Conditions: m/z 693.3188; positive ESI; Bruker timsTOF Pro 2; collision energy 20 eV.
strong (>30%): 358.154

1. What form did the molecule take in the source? [2M+Na]+
2. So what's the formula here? C17H22FN3O3
